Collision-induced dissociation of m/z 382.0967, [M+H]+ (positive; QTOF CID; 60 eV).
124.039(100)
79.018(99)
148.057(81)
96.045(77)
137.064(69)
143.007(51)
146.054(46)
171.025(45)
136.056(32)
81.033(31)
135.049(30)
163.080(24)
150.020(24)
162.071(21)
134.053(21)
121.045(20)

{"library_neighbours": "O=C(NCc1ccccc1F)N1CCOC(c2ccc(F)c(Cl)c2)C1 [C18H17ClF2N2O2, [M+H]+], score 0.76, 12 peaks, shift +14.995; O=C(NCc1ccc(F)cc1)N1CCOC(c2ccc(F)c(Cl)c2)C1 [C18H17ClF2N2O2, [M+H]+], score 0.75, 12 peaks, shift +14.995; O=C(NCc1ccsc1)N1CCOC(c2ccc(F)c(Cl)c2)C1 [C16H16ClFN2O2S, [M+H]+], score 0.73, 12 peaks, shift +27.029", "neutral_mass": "381.0892", "formula": "C17H17ClFN3O4", "rdbe": "10", "smiles": "NC(=O)c1ccc(CNC(=O)N2CCOC(c3ccc(F)c(Cl)c3)C2)o1"}
